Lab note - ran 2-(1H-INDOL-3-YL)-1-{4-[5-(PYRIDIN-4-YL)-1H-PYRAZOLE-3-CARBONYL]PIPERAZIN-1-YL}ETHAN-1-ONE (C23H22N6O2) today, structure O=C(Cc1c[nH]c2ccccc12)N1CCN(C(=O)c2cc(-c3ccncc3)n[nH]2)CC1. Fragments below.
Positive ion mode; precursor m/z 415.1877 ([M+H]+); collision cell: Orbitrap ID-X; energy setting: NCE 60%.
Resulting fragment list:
# Large, above 30% of base peak
116.0494	144.0444	172.0507	190.0613
# Medium, 5-30%
87.0916	89.0384	130.0651
# Small, below 5%
215.0930
